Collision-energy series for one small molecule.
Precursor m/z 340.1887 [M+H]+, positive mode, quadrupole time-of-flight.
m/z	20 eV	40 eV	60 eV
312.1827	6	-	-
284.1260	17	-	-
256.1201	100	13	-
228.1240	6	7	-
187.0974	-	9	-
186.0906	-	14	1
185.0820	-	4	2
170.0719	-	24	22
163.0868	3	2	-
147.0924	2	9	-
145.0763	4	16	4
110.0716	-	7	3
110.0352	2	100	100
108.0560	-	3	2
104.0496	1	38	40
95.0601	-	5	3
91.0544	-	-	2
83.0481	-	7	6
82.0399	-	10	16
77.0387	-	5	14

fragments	284.1260 C13H14N7O+; 110.0352 C4H4N3O+; 104.0496 C7H6N+; 82.0399 C3H4N3+; 77.0387 C6H5+
formula	C17H21N7O
smiles	c1(-c2ccccc2)nnn(C(C)C(=O)Nc2cnn(C(C)(C)C)c2)n1
